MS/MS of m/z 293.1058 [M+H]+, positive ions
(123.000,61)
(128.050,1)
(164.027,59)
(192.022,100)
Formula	C15H17ClN2O2
Fragments	192.022 C10H7ClNO+; 164.027 C9H7ClN+
Smiles	Cn1c(C(=O)NC2CCOCC2)c(Cl)c2ccccc21
Instrument	Bruker timsTOF Pro 2
Collision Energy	40 eV
Ccs	164.7
